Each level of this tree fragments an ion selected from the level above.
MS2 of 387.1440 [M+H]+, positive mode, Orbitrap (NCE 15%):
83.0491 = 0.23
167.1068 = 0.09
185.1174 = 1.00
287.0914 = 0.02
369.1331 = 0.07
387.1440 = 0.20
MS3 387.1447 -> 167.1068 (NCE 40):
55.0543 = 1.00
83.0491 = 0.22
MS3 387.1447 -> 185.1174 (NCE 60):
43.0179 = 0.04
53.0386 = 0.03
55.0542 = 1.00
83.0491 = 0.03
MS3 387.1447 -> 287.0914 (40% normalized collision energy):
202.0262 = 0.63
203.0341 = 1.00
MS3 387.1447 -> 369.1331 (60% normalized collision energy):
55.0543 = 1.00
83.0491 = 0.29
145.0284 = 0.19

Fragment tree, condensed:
C21H23O7+ -(C11H8O5)-> C10H15O2+
C21H23O7+ -(C11H6O4)-> C10H17O3+
C21H23O7+ -(C5H8O2)-> C16H15O5+
C21H23O7+ -(H2O)-> C21H21O6+
1. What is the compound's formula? C21H22O7
2. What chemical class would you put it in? Furanocoumarins
3. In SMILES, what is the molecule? c1(OCC(OC(=O)C(C)=CC)C(C)(C)O)c2ccoc2cc2oc(=O)ccc12
4. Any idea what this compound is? Ostruthol
5. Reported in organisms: Angelica archangelica, Peucedanum palustre, Peucedanum ostruthium and others
